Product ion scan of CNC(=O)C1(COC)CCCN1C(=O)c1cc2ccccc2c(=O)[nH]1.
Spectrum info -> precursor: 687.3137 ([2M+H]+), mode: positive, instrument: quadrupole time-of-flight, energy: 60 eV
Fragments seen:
#m/z	Rel. Int.
144.045	9
172.040	51
190.050	4
253.098	95
285.124	100
312.135	19
326.150	3
